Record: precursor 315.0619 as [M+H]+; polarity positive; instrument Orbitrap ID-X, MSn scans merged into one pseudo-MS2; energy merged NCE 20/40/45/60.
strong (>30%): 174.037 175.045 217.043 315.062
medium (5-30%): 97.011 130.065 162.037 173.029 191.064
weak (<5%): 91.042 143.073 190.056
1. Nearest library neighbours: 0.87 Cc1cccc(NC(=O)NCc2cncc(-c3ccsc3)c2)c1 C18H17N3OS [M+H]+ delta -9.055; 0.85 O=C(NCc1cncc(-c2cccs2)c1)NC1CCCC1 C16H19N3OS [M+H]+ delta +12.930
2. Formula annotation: C16H14N2OS2
3. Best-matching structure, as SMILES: O=C(Cc1ccsc1)NCc1ccnc(-c2cccs2)c1
